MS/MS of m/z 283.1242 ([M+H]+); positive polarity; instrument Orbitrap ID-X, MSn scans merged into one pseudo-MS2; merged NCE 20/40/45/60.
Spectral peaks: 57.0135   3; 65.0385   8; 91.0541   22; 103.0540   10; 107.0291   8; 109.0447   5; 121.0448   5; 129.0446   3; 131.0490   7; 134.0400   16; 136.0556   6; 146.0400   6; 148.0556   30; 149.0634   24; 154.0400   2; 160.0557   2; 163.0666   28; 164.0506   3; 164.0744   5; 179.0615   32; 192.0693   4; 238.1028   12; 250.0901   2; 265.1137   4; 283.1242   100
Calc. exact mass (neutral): 282.1168. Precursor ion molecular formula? C17H16FN2O+. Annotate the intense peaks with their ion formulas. 179.0615 C9H8FN2O+; 163.0666 C9H8FN2+; 148.0556 C9H7FN+. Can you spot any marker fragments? 91.0541 = benzyl/tropylium. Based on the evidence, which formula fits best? C17H15FN2O. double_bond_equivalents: 11. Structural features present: lactam; benzene ring; aryl fluoride. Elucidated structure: CC1=NC(Cc2ccccc2)C(=O)Nc2ccc(F)cc21.
